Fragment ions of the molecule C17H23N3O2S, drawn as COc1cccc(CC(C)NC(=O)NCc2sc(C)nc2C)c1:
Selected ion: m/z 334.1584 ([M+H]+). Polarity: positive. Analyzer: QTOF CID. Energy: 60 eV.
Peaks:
<pre>
127.0454, 100% C6H9NS+;
169.0437, 65% C7H9N2OS+;
126.0375, 41% C6H8NS+;
114.0376, 15% C5H8NS+;
85.0106, 13%;
121.0653, 9% C8H9O+;
73.0106, 6%;
100.0215, 5% C4H6NS+;
91.0544, 4% C7H7+;
70.9949, 3%;
86.0182, 3%;
86.0059, 3%;
141.0480, 2% C6H9N2S+
</pre>
Ion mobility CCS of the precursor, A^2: 171.8
